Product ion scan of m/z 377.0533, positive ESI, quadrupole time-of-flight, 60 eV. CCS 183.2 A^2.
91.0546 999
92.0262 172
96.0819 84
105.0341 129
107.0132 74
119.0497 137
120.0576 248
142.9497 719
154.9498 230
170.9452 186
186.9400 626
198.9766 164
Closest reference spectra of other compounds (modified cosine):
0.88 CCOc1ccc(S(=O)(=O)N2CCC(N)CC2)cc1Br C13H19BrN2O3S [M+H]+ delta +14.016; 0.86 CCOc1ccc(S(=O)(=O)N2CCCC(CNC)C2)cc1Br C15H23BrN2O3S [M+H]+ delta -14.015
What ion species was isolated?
[M+H]+
Neutral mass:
376.0456
Chemical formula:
C14H21BrN2O3S
Peak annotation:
198.9766 C8H8BrO+; 170.9452 C6H4BrO+; 154.9498 C6H4Br+; 142.9497 C5H4Br+; 120.0576 C8H8O+; 119.0497 C8H7O+; 96.0819 C6H10N+; 91.0546 C7H7+
Can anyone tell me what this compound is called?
1-(3-bromo-4-ethoxybenzenesulfonyl)-2-methylpiperidin-4-amine
In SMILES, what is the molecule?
CCOc1ccc(S(=O)(=O)N2CCC(N)CC2C)cc1Br
